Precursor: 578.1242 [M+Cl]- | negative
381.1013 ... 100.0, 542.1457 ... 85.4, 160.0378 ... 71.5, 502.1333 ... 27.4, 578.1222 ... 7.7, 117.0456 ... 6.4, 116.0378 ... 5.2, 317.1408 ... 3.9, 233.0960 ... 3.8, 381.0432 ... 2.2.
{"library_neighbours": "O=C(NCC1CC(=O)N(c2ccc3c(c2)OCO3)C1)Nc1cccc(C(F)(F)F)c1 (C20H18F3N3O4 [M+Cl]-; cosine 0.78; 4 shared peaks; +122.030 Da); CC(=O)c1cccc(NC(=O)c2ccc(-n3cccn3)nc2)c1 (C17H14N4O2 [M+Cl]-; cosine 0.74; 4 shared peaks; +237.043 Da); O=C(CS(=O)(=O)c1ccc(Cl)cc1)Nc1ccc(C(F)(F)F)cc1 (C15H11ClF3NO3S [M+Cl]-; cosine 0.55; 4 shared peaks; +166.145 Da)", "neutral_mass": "543.1552", "formula": "C26H24F3N5O3S", "fragments": "542.1457 C26H23F3N5O3S-, 317.1408 C19H17N4O-, 160.0378 C7H5F3N-, 117.0456 C7H5N2-", "rdbe": "16", "name": "PTUPB", "smiles": "NS(=O)(=O)c1ccc(-n2nc(CCCNC(=O)Nc3ccc(C(F)(F)F)cc3)cc2-c2ccccc2)cc1", "instrument": "Orbitrap ID-X", "collision_energy": "merged NCE 20/30/60"}
